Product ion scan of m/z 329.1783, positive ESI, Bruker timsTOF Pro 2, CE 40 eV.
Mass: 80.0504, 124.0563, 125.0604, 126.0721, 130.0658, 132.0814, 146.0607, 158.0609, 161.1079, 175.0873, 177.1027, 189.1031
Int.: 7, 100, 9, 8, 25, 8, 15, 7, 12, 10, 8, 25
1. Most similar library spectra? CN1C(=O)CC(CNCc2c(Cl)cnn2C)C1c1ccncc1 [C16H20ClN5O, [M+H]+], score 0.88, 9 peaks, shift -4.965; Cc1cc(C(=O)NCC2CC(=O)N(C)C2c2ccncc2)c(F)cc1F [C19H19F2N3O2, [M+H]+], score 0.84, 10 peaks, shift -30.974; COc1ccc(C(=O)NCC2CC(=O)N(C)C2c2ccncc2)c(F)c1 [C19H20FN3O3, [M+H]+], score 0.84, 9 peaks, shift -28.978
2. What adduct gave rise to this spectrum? [M+H]+
3. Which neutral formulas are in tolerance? C10H28N6O2S2 (-1.5 ppm), C8H22F2N10S (-2.3 ppm), C18H21FN4O (+3.3 ppm), C18H24N4S (-3.5 ppm), C14H26F2O6 (+3.9 ppm); 38 CHNOPSFCl formulas within 10 ppm
4. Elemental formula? C18H21FN4O
5. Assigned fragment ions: 189.1031 C11H13N2O+; 146.0607 C9H8NO+; 124.0563 C7H7FN+
6. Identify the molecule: (4S,5R)-4-({[1-(5-fluoropyridin-3-yl)ethyl]amino}methyl)-1-methyl-5-(pyridin-4-yl)pyrrolidin-2-one
7. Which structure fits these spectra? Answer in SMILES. CC(NCC1CC(=O)N(C)C1c1ccncc1)c1cncc(F)c1
